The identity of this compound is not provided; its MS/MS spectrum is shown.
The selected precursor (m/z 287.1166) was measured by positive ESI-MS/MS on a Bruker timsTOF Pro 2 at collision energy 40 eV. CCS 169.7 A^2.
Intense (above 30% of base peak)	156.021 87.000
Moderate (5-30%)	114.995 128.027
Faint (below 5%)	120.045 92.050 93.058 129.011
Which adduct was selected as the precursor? [M+H]+
Mass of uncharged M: 286.1084
Main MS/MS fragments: 156.021 C7H7ClNO+, 128.027 C6H7ClN+
Assigned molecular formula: C13H19ClN2O3
Note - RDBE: 5
Does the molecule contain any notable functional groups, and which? alcohol; methoxy; tertiary amine; pyridine; piperidine; aryl chloride
Translate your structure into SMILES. n1cc(CN2CCC(O)C(CO)C2)cc(Cl)c1OC
